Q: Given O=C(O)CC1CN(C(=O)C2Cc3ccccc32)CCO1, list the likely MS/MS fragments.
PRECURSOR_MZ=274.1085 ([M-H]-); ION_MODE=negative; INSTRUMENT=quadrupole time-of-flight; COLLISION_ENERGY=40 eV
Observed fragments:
Dominant, >30% | 103.055 [C8H7-]
Intermediate, 5-30% | 131.050 [C9H7O-]; 144.066 [C6H10NO3-]; 147.045
Minor, <5% | 77.038 [C6H5-]; 119.049 [C8H7O-]; 130.042 [C9H6O-]; 144.045 [C9H6NO-]
Collision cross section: 178.5
